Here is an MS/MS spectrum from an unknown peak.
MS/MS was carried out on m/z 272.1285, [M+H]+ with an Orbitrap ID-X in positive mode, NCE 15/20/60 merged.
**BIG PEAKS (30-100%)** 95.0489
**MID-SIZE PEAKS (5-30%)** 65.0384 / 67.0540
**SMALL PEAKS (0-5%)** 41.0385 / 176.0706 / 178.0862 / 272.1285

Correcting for [M+H]+, the parent compound comes out at 272.1285 - 1.0073 = 271.1212 Da.
5 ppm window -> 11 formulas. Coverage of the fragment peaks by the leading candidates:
C9H17N7OS -1.1 ppm, 100%
C16H17NO3 +1.4 ppm, 100%
C11H18ClN5O +4.6 ppm, 100%
Candidate C16H17NO3 preferred (+1.4 ppm, RDBE 9); candidates such as C9H17N7OS achieve the same coverage only with more heteroatom kinds.
Subformula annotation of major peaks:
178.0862 C10H12NO2+, loss of C6H6O
95.0489 C6H7O+, loss of C10H11NO2
67.0540 C5H7+, loss of C11H11NO3
65.0384 C5H5+, loss of C11H13NO3
Bond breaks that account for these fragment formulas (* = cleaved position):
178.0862 *N1CCc2c(cccc2C(=O)O)C1
95.0489 *Cc1occc1C
ID: c1(C)ccoc1CN1CCc2c(cccc2C(=O)O)C1  FORMULA: C16H17NO3
